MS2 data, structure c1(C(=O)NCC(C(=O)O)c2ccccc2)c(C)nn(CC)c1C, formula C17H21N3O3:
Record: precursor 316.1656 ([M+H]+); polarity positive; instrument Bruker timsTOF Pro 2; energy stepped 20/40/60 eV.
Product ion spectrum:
[97.0763,10] = C5H9N2+; [103.0547,4] = C8H7+; [109.0767,5] = C6H9N2+; [122.0484,3] = C6H6N2O+; [123.0558,21] = C6H7N2O+; [124.1001,9] = C7H12N2+; [125.1078,20] = C7H13N2+; [128.0500,6] = C9H6N+; [146.0605,2] = C9H8NO+; [151.0872,25] = C8H11N2O+; [180.1138,5] = C9H14N3O+; [316.1662,100] = C17H22N3O3+
CCS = 178.1
